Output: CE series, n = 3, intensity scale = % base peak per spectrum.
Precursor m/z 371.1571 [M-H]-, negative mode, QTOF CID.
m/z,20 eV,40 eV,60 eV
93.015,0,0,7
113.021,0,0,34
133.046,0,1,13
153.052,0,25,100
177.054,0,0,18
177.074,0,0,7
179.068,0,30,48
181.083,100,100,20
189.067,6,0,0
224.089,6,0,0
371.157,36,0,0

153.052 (C9H7F2-) becomes the base peak at high energy, while 181.083 (C11H11F2-) holds that role at low energy.
FRAGMENTS: 181.083 C11H11F2-, 179.068 C11H9F2-, 177.054 C11H7F2-, 153.052 C9H7F2-, 133.046 C9H6F-, 113.021 C6H3F2-
FORMULA: C21H22F2N2O2
SMILES: CC(=O)Nc1ccc(CNC(=O)C2(c3cc(F)cc(F)c3)CCCC2)cc1
